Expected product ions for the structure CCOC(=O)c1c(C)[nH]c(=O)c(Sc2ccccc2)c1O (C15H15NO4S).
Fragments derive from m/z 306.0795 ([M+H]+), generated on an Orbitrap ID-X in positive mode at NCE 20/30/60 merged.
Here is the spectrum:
Peak: 42.0336, Intensity: 5 | Peak: 67.0174, Intensity: 22 | Peak: 84.0440, Intensity: 13 | Peak: 109.0102, Intensity: 10 <C6H5S+> | Peak: 122.0232, Intensity: 11 <C6H4NO2+> | Peak: 123.0310, Intensity: 8 <C6H5NO2+> | Peak: 141.0416, Intensity: 8 <C6H7NO3+> | Peak: 153.9952, Intensity: 24 <C6H4NO2S+> | Peak: 172.0059, Intensity: 12 <C6H6NO3S+> | Peak: 177.0001, Intensity: 13 | Peak: 181.9905, Intensity: 20 <C7H4NO3S+> | Peak: 200.0009, Intensity: 10 <C7H6NO4S+> | Peak: 243.0106, Intensity: 6 <C13H7O3S+> | Peak: 260.0372, Intensity: 100 <C13H10NO3S+> | Peak: 278.0481, Intensity: 4 <C13H12NO4S+> | Peak: 306.0795, Intensity: 30 <C15H16NO4S+>
